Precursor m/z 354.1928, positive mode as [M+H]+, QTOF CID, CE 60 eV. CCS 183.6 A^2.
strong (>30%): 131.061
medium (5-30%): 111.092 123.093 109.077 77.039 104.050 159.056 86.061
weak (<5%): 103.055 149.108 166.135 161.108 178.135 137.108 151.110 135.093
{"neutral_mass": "353.1852", "precursor_ion": "C19H24N5O2+", "fragments": "159.056 C9H7N2O+; 131.061 C8H7N2+; 123.093 C7H11N2+; 111.092 C6H11N2+; 109.077 C6H9N2+; 104.050 C7H6N+; 86.061 C4H8NO+; 77.039 C6H5+", "diagnostic_ions": "77.039 = phenyl", "formula": "C19H23N5O2", "rdbe": "11", "groups": "amide; benzene ring; pyrazole", "smiles": "Cc1nn(C)c(C)c1C1OCCC1NC(=O)Cc1ccc2[nH]ncc2c1"}
